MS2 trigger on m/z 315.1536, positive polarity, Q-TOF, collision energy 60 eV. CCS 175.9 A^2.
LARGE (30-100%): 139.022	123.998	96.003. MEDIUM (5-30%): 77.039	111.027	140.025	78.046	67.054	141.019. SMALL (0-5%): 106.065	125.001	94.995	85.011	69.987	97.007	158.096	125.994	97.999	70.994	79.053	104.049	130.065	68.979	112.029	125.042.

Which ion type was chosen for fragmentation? [M+H]+. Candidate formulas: C18H22N2OS (+3.3 ppm), C8H20F2N8OS (+4.6 ppm), C20H20F2O (-6.0 ppm), C13H22F4N2S (+7.5 ppm); 39 CHNOPSFCl formulas within 10 ppm. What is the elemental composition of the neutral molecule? C18H22N2OS. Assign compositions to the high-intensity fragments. 139.022 C7H7OS+; 123.998 C6H4OS+; 111.027 C6H7S+; 96.003 C5H4S+; 77.039 C6H5+. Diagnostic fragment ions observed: 77.039 = phenyl. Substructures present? amide, aniline nitrogen, benzene ring, pyrrolidine, thiophene. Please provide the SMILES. CCc1ccc(C(=O)NCC2CCN(c3ccccc3)C2)s1.
